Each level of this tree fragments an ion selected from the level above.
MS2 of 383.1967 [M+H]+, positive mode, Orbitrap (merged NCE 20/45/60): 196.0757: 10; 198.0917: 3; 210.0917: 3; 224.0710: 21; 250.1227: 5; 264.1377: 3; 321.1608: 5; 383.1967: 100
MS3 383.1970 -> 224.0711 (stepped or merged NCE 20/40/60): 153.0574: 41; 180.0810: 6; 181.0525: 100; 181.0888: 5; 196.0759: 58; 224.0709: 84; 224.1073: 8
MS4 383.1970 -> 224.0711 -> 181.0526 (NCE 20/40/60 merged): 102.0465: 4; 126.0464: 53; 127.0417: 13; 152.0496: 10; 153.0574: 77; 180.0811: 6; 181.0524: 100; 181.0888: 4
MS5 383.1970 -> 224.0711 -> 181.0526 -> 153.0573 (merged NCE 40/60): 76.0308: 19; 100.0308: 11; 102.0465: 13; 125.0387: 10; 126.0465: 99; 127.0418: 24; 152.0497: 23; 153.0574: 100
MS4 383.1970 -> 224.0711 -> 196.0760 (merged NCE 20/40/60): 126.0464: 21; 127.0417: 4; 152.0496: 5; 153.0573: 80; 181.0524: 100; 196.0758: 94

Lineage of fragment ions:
C22H27N2O4+ -(C8H17NO2)-> C14H10NO2+ -(C2H3O)-> C12H7NO+ -(CO)-> C11H7N+
C22H27N2O4+ -(C8H17NO2)-> C14H10NO2+ -(CO)-> C13H10NO+
Formula: C22H26N2O4
Smiles: CC=C1CN2CCC34C(=Nc5ccc(OC)cc53)C2CC1C4(CO)C(=O)OC
Name: Nerbobscurine
